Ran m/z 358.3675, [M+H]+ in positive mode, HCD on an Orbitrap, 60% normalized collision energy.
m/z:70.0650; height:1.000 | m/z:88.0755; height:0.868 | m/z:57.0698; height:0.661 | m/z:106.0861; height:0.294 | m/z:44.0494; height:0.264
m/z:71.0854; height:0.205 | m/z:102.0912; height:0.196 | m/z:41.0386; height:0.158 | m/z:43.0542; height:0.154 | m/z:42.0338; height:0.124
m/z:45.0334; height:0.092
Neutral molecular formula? C22H47NO2
Annotation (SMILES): C(CCCCCC)CCCCCCCCCCCN(CCO)CCO
Title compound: Stearyldiethanolamine
